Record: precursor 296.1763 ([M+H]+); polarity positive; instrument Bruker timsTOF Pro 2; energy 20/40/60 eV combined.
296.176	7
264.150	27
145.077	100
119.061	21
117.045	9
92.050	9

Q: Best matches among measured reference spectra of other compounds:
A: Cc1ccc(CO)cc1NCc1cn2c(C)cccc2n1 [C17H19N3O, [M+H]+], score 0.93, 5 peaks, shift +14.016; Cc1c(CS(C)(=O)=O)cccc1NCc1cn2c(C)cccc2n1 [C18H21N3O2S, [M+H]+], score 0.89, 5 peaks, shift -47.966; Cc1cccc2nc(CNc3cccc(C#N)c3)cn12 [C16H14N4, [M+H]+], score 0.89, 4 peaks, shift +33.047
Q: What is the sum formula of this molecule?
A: C18H21N3O
Q: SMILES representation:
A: COC(C)c1cccc(NCc2cn3c(C)cccc3n2)c1
